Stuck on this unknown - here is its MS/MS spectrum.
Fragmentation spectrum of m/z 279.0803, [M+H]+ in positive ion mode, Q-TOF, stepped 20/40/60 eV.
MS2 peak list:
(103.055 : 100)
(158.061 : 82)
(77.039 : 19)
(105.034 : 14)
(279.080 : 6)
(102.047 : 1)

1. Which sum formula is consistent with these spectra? C13H14N2O3S
2. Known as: 2-[(5-phenyl-1,3-oxazol-2-yl)methyl]-1lambda6,2-thiazolidine-1,1-dione
3. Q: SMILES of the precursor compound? O=S1(=O)CCCN1Cc1ncc(-c2ccccc2)o1
